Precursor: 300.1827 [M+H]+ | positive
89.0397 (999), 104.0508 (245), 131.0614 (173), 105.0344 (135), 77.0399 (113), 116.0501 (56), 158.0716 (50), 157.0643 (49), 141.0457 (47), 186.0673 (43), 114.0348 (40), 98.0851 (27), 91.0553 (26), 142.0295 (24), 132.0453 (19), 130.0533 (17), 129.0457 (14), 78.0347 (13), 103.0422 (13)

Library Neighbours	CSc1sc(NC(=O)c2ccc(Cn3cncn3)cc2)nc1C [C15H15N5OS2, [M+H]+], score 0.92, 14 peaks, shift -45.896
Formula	C16H21N5O
Fragments	105.0344 C7H5O+; 104.0508 C7H6N+; 89.0397 C7H5+
Smiles	C1CN(C)CC(C)N1C(=O)c1ccc(Cn2cncn2)cc1
Name	2,4-dimethyl-1-{4-[(1H-1,2,4-triazol-1-yl)methyl]benzoyl}piperazine
Instrument	Bruker timsTOF Pro 2
Collision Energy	60 eV
Ccs	183.1
